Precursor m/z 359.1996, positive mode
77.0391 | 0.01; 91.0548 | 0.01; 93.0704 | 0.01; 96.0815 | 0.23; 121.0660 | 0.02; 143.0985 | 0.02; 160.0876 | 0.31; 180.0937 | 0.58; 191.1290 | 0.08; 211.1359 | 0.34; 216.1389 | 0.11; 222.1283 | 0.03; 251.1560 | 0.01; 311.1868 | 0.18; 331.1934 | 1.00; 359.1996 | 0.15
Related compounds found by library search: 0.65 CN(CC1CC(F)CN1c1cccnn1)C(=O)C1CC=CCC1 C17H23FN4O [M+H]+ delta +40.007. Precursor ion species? [M+H]+. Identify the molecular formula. C18H23FN6O. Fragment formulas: 331.1934 C18H24FN4O+; 311.1868 C18H23N4O+; 216.1389 C14H18NO+; 211.1359 C10H16FN4+; 191.1290 C10H15N4+; 180.0937 C9H11FN3+; 96.0815 C6H10N+. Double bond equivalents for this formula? 10. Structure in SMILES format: n1cnccc1N1CC(F)CC1CN(C)C(=O)CCC1(CCC#C)N=N1. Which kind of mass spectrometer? Bruker timsTOF Pro 2. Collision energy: 20 eV. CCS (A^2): 184.5.
